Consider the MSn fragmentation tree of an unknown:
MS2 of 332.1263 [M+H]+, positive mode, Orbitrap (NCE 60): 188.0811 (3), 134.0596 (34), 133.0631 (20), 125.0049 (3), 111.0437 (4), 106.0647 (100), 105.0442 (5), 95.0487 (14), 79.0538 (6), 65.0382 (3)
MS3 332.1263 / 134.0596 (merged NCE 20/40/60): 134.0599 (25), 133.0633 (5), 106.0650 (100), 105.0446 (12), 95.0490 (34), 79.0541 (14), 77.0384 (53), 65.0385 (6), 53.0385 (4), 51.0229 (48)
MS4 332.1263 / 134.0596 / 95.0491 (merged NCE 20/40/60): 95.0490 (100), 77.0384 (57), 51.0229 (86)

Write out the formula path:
C21H18NO3+, minus C13H10O2 gives C8H8NO+, minus C2HN gives C6H7O+
FORMULA: C21H17NO3
SMILES: c1ccccc1C(=O)c1ccc(OC(=O)N(C)c2ccccc2)cc1
